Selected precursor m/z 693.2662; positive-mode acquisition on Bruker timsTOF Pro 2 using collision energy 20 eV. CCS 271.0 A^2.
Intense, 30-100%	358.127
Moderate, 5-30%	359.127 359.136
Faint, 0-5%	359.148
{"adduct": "[2M+Na]+", "neutral_mass": "335.1382", "formula": "C18H17N5O2", "rdbe": "13"}
